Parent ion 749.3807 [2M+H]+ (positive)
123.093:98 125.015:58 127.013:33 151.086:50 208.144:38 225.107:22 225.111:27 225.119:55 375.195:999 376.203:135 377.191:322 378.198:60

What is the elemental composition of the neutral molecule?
C20H27ClN4O
Hallmark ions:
125.015 = chlorobenzyl
Annotation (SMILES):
c1(CC(=O)N2CCCN(Cc3ccc(Cl)cc3)CC2)c(C)nn(C)c1C
MS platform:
Bruker timsTOF Pro 2
Energy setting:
stepped 20/40/60 eV
CCS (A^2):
267.3
